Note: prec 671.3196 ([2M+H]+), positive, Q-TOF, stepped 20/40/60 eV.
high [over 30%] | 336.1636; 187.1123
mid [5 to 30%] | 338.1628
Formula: C18H25NO3S
Precursor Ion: C36H51N2O6S2+
Smiles: CS(=O)(=O)C1CCN(C(=O)c2ccc(C3CCCCC3)cc2)C1
